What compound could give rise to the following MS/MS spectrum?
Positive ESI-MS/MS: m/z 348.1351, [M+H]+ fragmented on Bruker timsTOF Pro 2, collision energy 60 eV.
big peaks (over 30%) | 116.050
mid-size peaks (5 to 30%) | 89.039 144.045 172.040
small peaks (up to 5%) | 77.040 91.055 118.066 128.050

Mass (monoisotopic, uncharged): 347.1270
The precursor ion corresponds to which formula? C20H18N3O3+
Interpreted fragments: 172.040 C10H6NO2+, 144.045 C9H6NO+, 118.066 C8H8N+, 116.050 C8H6N+, 89.039 C7H5+
Any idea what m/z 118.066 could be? C8H8N+
What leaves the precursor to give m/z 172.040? C10H12N2O
Formula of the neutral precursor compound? C20H17N3O3
Unsaturation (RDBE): 14
Which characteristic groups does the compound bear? amide; benzene ring
Compound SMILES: CNC(=O)C1Cc2ccccc2N1C(=O)c1coc(-c2ccccc2)n1
